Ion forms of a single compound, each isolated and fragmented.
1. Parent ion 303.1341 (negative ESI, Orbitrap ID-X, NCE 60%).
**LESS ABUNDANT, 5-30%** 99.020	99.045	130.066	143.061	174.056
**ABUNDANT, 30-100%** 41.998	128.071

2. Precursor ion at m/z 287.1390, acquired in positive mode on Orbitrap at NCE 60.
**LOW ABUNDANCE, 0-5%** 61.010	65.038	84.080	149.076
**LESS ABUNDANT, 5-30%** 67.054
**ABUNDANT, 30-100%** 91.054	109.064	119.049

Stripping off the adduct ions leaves 304.1414 from 303.1341 as [M-H]-, 304.1423 from 287.1390 as [M+H-H2O]+.
Provide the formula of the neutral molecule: C16H20N2O4
Peak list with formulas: from the [M+H-H2O]+ precursor, 119.049 C8H7O+; 109.064 C7H9O+; 91.054 C7H7+; 84.080 C5H10N+; 67.054 C5H7+
Write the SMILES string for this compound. Cc1cccc(C(=O)NCC(=O)NCC2(C(=O)O)CCC2)c1
